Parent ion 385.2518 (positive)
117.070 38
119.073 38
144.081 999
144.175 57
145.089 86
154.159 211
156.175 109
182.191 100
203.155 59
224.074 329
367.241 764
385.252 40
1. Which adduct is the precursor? [M+H]+
2. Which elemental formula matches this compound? C20H36N2O3S
3. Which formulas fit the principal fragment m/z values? 367.241 C20H35N2O2S+, 224.074 C11H14NO2S+, 203.155 C13H19N2+, 182.191 C12H24N+, 156.175 C10H22N+, 154.159 C10H20N+, 145.089 C10H11N+, 144.081 C10H10N+
4. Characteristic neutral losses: H2O (water) to 367.241
5. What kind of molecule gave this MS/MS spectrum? Benzenoids > Benzene and substituted derivatives > Phenylbutylamines
6. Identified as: Ibutilide
7. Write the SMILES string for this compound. C(CCC)CCCN(CC)CCCC(O)c1ccc(NS(C)(=O)=O)cc1
8. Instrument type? Orbitrap ID-X
9. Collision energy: NCE 30%
